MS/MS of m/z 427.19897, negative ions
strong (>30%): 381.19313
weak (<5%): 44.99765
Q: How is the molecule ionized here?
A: [M+HCOO]-
Q: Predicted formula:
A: C21H26N4O3
Q: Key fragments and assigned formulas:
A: 381.19313 C21H25N4O3-
Q: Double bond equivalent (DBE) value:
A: 11
Q: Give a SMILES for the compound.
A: COc1cccc(C(=O)NCC(=O)NCC2CCN(c3ccncc3)CC2)c1
Q: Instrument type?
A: Orbitrap ID-X
Q: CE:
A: 20% (normalized)
